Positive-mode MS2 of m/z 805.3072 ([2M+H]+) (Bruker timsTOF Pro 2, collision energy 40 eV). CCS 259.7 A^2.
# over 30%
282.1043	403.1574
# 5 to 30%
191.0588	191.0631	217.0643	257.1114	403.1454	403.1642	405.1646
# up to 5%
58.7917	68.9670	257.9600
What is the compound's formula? C23H19FN4O2
Which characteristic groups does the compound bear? amide; benzene ring; pyridine; aryl fluoride
Can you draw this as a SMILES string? O=C(NC1(c2noc(-c3cnc4c(F)cccc4c3)n2)CCCC1)c1ccccc1
